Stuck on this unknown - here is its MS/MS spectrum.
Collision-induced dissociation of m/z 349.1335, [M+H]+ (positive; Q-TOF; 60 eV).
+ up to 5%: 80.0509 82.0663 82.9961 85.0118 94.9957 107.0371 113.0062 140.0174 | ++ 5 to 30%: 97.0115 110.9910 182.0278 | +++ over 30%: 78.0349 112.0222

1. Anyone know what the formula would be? C16H20N4O3S
2. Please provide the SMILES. C1CC(c2nc(C)no2)CCN1C(=O)c1ccc(CNC(C)=O)s1
